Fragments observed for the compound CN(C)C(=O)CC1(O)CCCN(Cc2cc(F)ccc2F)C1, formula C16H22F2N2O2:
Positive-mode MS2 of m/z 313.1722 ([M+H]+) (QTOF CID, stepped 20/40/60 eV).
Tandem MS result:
strong (>30%): 127.036 222.109 295.162 313.172
weak (<5%): 72.045 96.081 152.107 250.104
CCS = 167.9
